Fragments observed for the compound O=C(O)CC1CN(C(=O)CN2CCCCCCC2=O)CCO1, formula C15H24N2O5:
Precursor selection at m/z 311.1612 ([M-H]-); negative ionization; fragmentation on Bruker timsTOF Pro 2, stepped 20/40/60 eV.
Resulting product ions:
184.098/100|311.162/78|227.140/6|144.066/5
